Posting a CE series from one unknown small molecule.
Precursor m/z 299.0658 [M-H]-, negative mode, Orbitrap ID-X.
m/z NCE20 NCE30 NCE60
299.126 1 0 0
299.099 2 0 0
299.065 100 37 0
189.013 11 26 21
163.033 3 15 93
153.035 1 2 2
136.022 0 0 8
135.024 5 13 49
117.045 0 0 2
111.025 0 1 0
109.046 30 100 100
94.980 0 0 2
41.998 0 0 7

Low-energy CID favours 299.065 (C16H12FN2OS-), whereas high-energy CID favours 109.046 (C7H6F-).
Q: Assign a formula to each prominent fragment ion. 189.013 C9H5N2OS-; 163.033 C8H7N2S-; 109.046 C7H6F-. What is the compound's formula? C16H13FN2OS. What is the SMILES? c12ccc(NC(=O)Cc3ccc(F)cc3)cc1sc(C)n2.
